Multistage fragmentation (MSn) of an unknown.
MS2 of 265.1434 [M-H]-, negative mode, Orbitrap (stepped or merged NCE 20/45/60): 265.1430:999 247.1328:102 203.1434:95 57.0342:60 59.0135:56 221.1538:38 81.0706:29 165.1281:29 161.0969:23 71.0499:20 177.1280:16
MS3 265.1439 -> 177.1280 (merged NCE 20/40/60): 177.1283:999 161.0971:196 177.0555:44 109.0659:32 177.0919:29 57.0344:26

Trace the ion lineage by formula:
C15H21O4- -(C3H4O3)-> C12H17O-
Q: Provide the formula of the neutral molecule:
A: C15H22O4
Q: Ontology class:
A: Alcohols and polyols
Q: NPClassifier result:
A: Terpenoids > Sesquiterpenoids > Iphionane sesquiterpenoids
Q: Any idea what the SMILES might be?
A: C=C(C(=O)O)C1CCC2(C)CCC(O)C2(C(C)=O)C1
Q: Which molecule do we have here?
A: Cyperanic acid
Q: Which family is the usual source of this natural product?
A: Asteraceae
